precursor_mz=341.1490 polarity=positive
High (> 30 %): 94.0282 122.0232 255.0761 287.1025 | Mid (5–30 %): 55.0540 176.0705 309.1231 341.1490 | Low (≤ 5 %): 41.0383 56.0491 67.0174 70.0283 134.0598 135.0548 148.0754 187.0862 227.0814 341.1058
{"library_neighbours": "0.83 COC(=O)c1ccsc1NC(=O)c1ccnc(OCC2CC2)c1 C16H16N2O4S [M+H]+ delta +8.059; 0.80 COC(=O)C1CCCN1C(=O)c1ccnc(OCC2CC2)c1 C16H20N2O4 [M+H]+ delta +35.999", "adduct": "[M+H]+", "formula": "C19H20N2O4", "fragments": "287.1025 C15H15N2O4+; 255.0761 C14H11N2O3+; 122.0232 C6H4NO2+; 94.0282 C5H4NO+; 55.0540 C4H7+", "groups": "ester, amide, methoxy, benzene ring, pyridine", "smiles": "COC(=O)c1ccccc1N(C)C(=O)c1ccnc(OCC2CC2)c1", "instrument": "Orbitrap ID-X", "collision_energy": "NCE 20/30/60 merged"}
